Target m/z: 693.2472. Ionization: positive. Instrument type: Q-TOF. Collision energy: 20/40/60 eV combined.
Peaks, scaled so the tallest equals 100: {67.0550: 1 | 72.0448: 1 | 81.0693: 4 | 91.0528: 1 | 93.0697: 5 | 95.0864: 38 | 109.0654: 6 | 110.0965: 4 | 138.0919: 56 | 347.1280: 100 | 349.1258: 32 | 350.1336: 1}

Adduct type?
[2M+H]+
Based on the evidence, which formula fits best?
C17H19ClN4O2
Exercise: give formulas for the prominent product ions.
138.0919 C8H12NO+, 110.0965 C7H12N+, 109.0654 C7H9O+, 95.0864 C7H11+, 93.0697 C7H9+, 81.0693 C6H9+
Give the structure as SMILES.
O=C(NCc1nc(-c2cccc(Cl)c2)no1)N1CCC2(CCC2)C1
